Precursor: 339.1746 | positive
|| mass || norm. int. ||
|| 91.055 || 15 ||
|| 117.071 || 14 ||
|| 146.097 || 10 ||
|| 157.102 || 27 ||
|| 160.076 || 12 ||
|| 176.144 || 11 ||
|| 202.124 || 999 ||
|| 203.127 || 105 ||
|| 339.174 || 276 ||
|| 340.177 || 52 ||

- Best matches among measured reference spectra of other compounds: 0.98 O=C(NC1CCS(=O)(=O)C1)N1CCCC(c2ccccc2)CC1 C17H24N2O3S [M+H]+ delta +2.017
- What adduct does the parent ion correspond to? [M+H]+
- Molecule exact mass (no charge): 338.1664
- Candidate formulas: C17H26N2O3S (+2.7 ppm), C9H22F4N6O3 (-4.8 ppm), C17H23FN2O4 (+9.3 ppm); 43 CHNOPSFCl formulas within 10 ppm
- Molecular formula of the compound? C17H26N2O3S
- Major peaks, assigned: 202.124 C13H16NO+
- Enter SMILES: O=S(=O)(CC)CCNC(=O)N1CCCC(c2ccccc2)CC1
- MS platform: Bruker timsTOF Pro 2
- Which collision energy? 20 eV
- Collision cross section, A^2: 180.0
